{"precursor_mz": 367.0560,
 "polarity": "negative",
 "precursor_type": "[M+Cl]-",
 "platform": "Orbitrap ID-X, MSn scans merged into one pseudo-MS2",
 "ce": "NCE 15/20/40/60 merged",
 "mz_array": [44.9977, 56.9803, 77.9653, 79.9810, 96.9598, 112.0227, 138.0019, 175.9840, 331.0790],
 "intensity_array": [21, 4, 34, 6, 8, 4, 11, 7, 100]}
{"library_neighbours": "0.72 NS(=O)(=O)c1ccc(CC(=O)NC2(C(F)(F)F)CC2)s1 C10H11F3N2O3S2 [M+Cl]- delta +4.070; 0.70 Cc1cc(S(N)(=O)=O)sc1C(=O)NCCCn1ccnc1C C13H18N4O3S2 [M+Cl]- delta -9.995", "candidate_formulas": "C13H20N2O4S2 (+0.5 ppm), C10H16ClF3N4O3 (+0.9 ppm), C16H17ClN4S (+1.1 ppm), C15H22Cl2N2S (-4.4 ppm); 41 CHNOPSFCl formulas within 5 ppm", "formula": "C13H20N2O4S2", "precursor_ion": "C13H20ClN2O4S2-", "fragments": "331.0790 C13H19N2O4S2-; 96.9598 HO4S-; 77.9653 NO2S-", "neutral_losses": "ClH (hydrogen chloride) to 331.0790", "rdbe": "5", "smiles": "Cc1cc(S(N)(=O)=O)sc1C(=O)N(C)CC1CCCOC1"}
